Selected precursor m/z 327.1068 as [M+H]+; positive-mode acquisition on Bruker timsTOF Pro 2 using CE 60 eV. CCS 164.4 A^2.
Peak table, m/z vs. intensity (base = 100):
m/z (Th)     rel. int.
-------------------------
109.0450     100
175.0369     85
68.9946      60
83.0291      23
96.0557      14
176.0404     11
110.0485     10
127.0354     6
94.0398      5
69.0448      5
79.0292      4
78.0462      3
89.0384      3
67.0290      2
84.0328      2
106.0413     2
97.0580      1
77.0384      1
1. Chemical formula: C14H13F3N4O2
2. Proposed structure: CN(Cc1ccc(OC(F)(F)F)cc1)C(=O)c1nccnc1N
3. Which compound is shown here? 3-amino-N-methyl-N-{[4-(trifluoromethoxy)phenyl]methyl}pyrazine-2-carboxamide
